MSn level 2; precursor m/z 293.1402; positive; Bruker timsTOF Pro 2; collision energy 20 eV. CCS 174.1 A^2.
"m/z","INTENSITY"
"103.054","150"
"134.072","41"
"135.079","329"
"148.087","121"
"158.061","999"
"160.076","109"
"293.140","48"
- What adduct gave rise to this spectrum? [M+H]+
- Composition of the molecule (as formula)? C17H16N4O
- What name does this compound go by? 5-phenyl-2-({5H,6H,7H,8H-pyrido[3,4-d]pyrimidin-7-yl}methyl)-1,3-oxazole
- What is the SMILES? c1(-c2cnc(CN3CCc4cncnc4C3)o2)ccccc1
